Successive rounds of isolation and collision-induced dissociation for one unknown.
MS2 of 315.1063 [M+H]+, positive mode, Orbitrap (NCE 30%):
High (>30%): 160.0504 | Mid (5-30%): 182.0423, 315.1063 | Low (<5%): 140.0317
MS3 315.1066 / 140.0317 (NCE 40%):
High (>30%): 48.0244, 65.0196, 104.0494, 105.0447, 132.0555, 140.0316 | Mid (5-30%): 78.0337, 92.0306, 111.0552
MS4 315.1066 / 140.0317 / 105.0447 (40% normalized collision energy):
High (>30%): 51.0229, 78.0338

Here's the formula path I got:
C13H14F3N4O2+, minus C9H9N3O gives C4H5F3NO+
What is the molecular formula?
C13H13F3N4O2
Candidate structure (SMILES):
N1(C(=O)c2cnn3ccc(N)cc23)CCOC(C(F)(F)F)C1
